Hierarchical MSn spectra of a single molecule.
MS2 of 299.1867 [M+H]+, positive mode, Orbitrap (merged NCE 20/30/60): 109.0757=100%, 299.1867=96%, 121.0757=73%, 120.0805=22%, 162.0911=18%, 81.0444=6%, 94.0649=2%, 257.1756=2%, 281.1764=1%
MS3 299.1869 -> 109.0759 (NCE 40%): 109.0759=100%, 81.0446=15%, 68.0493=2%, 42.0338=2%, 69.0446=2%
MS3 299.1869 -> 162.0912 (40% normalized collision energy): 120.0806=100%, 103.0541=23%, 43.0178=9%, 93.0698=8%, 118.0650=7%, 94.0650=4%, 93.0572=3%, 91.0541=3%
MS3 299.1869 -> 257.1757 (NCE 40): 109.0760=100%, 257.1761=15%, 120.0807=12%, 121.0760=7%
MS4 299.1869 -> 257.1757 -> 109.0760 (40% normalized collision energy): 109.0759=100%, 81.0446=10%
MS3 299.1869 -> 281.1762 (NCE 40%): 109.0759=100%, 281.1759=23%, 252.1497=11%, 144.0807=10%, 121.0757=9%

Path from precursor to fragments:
C17H23N4O+ -(C11H14N2O)-> C6H9N2+
C17H23N4O+ -(C7H11N3)-> C10H12NO+
C17H23N4O+ -(C2H2O)-> C15H21N4+ -(C9H12N2)-> C6H9N2+
C17H23N4O+ -(H2O)-> C17H21N4+
Question: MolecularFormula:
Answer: C17H22N4O
Question: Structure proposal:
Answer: CC(=O)Nc1cccc(C(C)NCc2cnc3n2CCC3)c1
